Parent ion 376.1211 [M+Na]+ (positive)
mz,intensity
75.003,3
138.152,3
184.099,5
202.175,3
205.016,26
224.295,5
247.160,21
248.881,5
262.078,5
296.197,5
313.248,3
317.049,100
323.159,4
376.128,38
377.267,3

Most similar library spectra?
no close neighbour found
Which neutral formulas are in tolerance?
C15H20FN5O2S (-0.8 ppm), C13H14F3N9 (-1.5 ppm), C23H16FN3 (-2.7 ppm), C17H24ClN3OS (-2.8 ppm), C12H21F2N5O3S (-4.1 ppm); 68 CHNOPSFCl formulas within 10 ppm
Neutral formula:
C15H20FN5O2S
Q: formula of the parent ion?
C15H20FN5NaO2S+
Note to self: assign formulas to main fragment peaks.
317.049 C12H11FN4NaO2S+; 75.003 CH3N2S+
Identify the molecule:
ethyl({[3-(4-fluorophenyl)-5H,6H,7H,8H-[1,2,4]triazolo[4,3-a]pyridin-6-yl]sulfamoyl})methylamine
Top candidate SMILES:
CCN(C)S(=O)(=O)NC1CCc2nnc(-c3ccc(F)cc3)n2C1
Instrument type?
Bruker timsTOF Pro 2
CE:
20/40/60 eV combined
Collision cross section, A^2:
187.3
